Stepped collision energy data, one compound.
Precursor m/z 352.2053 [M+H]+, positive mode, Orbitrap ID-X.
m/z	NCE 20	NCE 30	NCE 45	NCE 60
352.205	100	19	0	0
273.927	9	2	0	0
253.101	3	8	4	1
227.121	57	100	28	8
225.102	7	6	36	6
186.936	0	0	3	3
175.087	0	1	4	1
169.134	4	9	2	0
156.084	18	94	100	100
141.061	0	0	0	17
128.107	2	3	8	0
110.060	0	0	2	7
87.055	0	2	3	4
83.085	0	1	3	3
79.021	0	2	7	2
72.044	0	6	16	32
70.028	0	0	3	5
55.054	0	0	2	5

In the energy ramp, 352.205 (C18H30N3O2S+) starts as the base peak and 156.084 (C8H14NS+) ends as it.
Top-ranked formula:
C18H29N3O2S
Proposed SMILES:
C1CCCC(NC(=O)N2CCOC(c3nc(C(C)(C)C)cs3)C2)C1
